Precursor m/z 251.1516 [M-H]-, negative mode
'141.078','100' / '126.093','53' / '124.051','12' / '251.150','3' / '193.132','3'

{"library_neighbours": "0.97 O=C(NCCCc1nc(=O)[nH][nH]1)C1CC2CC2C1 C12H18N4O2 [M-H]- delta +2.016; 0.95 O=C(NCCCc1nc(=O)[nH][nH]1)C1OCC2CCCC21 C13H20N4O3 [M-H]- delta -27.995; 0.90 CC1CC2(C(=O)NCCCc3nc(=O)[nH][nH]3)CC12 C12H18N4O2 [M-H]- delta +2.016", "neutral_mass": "252.1586", "formula": "C12H20N4O2", "smiles": "O=C(NCCCc1n[nH]c(=O)[nH]1)C1CCCCC1", "instrument": "Bruker timsTOF Pro 2", "collision_energy": "40 eV", "ccs": "160.3"}
